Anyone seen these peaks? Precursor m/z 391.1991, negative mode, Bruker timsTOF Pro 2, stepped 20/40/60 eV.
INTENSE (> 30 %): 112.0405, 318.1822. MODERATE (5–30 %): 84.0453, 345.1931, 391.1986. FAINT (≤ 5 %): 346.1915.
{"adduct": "[M+HCOO]-", "candidate_formulas": "C11H26N10OS (-0.8 ppm), C18H26N4O3 (+1.2 ppm), C18H34O2S2 (+2.5 ppm), C16H23FN8 (-6.0 ppm); 28 CHNOPSFCl formulas within 10 ppm", "formula": "C18H26N4O3", "neutral_losses": "CH2O2 (formic acid from the adduct) to 345.1931", "smiles": "CNC(=O)C1CC(=O)N(C2CN(C(=O)CC3(C#N)CCCCC3)C2)C1"}
